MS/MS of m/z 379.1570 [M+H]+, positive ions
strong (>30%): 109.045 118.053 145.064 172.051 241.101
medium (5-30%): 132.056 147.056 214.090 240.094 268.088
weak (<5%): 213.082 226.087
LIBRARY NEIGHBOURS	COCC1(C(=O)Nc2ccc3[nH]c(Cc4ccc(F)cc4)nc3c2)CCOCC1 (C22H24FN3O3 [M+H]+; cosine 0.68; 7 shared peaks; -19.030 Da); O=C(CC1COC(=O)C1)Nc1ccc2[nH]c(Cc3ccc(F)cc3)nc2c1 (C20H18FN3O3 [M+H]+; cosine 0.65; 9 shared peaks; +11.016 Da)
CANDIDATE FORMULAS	C13H21ClF2N8O (+0.6 ppm), C15H27ClN4O3S (+1.3 ppm), C21H19FN4O2 (+1.4 ppm), C9H16F6N10 (+8.9 ppm); 113 CHNOPSFCl formulas within 10 ppm
FORMULA	C21H19FN4O2
FRAGMENTS	172.051 C9H6N3O+, 118.053 C7H6N2+, 109.045 C7H6F+
SMILES	N#CC1(C(=O)Nc2ccc3[nH]c(Cc4ccc(F)cc4)nc3c2)CCOCC1
INSTRUMENT	Bruker timsTOF Pro 2
COLLISION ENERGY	60 eV
CCS	204.6
